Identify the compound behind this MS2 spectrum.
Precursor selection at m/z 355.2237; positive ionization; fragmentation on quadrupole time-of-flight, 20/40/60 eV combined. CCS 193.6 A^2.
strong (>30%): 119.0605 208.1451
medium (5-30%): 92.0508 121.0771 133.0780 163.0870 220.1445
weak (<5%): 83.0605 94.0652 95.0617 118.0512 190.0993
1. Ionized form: [M+H]+
2. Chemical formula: C19H26N6O
3. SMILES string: CCN1C(=O)CCC(CNCc2cc(C#N)n(C)c2)C1c1cnn(C)c1
